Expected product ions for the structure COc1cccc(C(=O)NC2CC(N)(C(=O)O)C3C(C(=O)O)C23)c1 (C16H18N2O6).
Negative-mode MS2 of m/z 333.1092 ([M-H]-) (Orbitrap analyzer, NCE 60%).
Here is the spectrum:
41.9981 100 CNO-
92.0500 6 C6H6N-
94.0658 6 C6H8N-
120.0449 7 C7H6NO-
138.0555 13 C7H8NO2-
150.0556 8 C8H8NO2-
